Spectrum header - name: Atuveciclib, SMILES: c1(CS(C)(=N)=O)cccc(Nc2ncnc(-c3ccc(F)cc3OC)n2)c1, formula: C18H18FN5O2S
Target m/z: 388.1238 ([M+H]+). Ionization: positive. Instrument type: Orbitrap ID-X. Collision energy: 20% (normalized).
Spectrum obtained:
309.1149:100[C17H14FN4O+] 310.1228:39[C17H15FN4O+] 388.1245:10[C18H19FN5O2S+]
